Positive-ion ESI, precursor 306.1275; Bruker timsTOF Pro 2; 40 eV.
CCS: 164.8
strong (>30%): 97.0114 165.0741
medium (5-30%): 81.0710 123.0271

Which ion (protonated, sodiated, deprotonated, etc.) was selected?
[M+H]+
Neutral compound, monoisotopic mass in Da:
305.1198
Possible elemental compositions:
C15H19N3O2S (+1.4 ppm), C12H17F2N3O4 (+5.0 ppm), C8H16FN9OS (+6.5 ppm); 39 CHNOPSFCl formulas within 10 ppm
Which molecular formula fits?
C15H19N3O2S
Functional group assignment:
amide; thiophene
Suggested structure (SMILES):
CN(Cc1ncon1)C(=O)C1(c2cccs2)CCCCC1
